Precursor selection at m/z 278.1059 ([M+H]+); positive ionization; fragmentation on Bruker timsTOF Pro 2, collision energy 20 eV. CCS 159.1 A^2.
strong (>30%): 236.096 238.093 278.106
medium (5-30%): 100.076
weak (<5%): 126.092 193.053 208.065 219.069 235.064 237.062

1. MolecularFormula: C14H16ClN3O
2. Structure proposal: CC(=O)N1CCCN(c2cc(Cl)ccc2C#N)CC1
